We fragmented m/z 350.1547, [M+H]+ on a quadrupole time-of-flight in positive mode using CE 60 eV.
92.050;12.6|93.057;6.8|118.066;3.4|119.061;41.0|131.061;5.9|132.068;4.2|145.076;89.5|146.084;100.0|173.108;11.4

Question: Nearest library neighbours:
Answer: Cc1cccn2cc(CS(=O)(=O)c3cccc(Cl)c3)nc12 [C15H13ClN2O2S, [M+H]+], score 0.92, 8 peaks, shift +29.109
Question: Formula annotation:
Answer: C17H23N3O3S
Question: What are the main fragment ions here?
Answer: 146.084 C9H10N2+, 145.076 C9H9N2+, 119.061 C7H7N2+, 93.057 C6H7N+, 92.050 C6H6N+
Question: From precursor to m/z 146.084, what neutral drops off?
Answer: C8H14NO3S
Question: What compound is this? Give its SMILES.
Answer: Cc1cccn2cc(CS(=O)(=O)C(C)C(=O)NC3CCCC3)nc12
